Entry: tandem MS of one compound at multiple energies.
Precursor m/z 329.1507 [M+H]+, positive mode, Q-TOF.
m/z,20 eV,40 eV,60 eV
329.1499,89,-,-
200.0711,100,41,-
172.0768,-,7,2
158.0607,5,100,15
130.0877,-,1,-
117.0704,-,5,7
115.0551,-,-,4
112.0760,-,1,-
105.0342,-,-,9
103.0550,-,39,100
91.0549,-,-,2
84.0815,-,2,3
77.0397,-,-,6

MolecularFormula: C18H20N2O4
Propose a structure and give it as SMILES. c1ccccc1-c1cnc(CCC(=O)N2CCC(C)(C(=O)O)C2)o1
Substance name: 3-methyl-1-[3-(5-phenyl-1,3-oxazol-2-yl)propanoyl]pyrrolidine-3-carboxylic acid
